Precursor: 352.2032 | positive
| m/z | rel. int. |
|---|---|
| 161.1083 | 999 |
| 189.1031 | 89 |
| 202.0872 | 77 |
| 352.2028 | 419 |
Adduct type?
[M+H]+
What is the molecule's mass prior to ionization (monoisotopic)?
351.1947
Which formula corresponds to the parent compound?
C21H25N3O2
Which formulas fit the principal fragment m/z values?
202.0872 C12H12NO2+; 189.1031 C11H13N2O+; 161.1083 C10H13N2+
Structure, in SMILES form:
COc1ccc2c(c1)CCCN2C(=O)CN(Cc1ccccn1)C1CC1
Instrument:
Bruker timsTOF Pro 2
CE:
20 eV
